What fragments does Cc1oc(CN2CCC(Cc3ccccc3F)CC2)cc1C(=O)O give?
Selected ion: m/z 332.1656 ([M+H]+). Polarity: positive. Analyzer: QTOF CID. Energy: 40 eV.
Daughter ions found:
79.018 Th / 0.036
93.034 Th / 0.026
121.029 Th / 0.501
139.039 Th / 1.000
194.135 Th / 0.208
Collision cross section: 186.7
